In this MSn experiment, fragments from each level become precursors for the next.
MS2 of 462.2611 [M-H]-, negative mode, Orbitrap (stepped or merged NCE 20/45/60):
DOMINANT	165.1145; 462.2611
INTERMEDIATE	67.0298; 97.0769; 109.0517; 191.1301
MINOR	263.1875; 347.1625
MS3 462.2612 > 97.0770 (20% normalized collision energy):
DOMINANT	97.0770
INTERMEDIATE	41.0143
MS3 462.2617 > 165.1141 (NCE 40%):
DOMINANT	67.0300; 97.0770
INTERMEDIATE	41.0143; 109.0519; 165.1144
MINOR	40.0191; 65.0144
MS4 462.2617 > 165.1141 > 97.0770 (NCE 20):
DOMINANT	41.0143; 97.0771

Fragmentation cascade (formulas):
C25H32N7O2- -(C17H19N3O2)-> C8H13N4-
{"formula": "C25H33N7O2", "class": "Imidazoles", "smiles": "CCCCNc1ncc(C(=O)NCc2ccc(-n3ccnc3)cc2)c(NC2CCC(O)CC2)n1"}
